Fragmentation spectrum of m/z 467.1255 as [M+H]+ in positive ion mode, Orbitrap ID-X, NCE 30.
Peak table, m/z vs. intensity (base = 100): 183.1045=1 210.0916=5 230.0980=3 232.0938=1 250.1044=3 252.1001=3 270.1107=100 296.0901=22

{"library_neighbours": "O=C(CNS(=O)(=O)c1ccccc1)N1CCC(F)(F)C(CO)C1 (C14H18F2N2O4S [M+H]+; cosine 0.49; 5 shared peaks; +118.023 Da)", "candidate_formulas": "C22H19ClF4N4O (-0.3 ppm), C22H21F3N2O4S (+1.7 ppm), C12H28ClN6O7PS (+3.4 ppm), C13H27FN4O9S2 (-4.6 ppm); 190 CHNOPSFCl formulas within 5 ppm", "formula": "C22H21F3N2O4S", "precursor_ion": "C22H22F3N2O4S+", "fragments": "270.1107 C14H15F3NO+, 252.1001 C14H13F3N+, 210.0916 C14H12NO+", "smiles": "Cc1c(C(=O)Nc2ccc(S(C)(=O)=O)cc2)cn(CCO)c1-c1ccccc1C(F)(F)F", "name": "Esaxerenone"}
